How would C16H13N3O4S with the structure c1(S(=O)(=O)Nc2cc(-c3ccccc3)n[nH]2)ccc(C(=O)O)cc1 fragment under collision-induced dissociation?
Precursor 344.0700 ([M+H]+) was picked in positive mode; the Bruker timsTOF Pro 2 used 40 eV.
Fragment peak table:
tall, >30%: [159.079]
medium, 5-30%: [103.055,118.065,130.065,131.062,158.071,234.102]
short, <5%: [84.056,102.046,119.061,122.097,146.060,175.051,207.092,260.082]
